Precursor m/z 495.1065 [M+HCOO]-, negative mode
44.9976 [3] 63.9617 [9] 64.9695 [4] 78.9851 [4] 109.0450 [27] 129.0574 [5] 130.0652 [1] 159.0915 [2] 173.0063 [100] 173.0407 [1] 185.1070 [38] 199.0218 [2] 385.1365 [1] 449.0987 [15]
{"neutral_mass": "450.1083", "formula": "C21H23FN2O4S2", "smiles": "Cc1cc(S(=O)(=O)C2CS(=O)(=O)CC2NCCc2c[nH]c3ccccc23)ccc1F", "instrument": "Orbitrap ID-X", "collision_energy": "merged NCE 15/20/60"}
